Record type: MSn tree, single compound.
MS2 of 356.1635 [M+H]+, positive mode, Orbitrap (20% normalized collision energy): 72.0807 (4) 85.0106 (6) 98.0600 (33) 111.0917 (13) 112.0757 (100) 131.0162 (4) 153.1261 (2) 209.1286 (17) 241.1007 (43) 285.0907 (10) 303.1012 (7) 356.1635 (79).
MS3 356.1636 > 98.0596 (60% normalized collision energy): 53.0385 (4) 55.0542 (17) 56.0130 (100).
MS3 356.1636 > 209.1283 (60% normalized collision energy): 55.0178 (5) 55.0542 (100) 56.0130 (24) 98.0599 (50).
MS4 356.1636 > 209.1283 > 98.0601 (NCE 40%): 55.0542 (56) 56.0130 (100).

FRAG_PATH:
C16H26N3O4S+ -(C11H18N2O3S)-> C5H8NO+
C16H26N3O4S+ -(C5H9NO2S)-> C11H17N2O2+ -(C6H9NO)-> C5H8NO+
{"formula": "C16H25N3O4S", "smiles": "C(=O)(O)C1CC(NC(=O)C2CCN(C(=O)N3CCCC3)CC2)CS1"}
